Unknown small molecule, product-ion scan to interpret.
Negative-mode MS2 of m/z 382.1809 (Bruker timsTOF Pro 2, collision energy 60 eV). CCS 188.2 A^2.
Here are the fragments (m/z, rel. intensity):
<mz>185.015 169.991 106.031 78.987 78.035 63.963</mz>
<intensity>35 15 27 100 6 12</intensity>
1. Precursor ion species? [M-H]-
2. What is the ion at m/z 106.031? C6H4NO-
3. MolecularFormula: C18H29N3O4S
4. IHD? 6
5. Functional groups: aniline nitrogen, sulfonamide, urea, benzene ring
6. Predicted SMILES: CC1CCCC(NC(=O)NCCOc2ccc(NS(C)(=O)=O)cc2)CC1
